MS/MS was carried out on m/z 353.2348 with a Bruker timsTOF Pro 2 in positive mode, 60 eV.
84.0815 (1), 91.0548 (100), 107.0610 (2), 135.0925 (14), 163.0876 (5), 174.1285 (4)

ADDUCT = [M+H]+
FORMULA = C21H28N4O
PRECURSOR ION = C21H29N4O+
FRAGMENTS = 163.0876 C9H11N2O+, 135.0925 C8H11N2+, 91.0548 C7H7+
SMILES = O=C(Cc1n[nH]c2c1CCCC2)NC1CCCN(Cc2ccccc2)C1
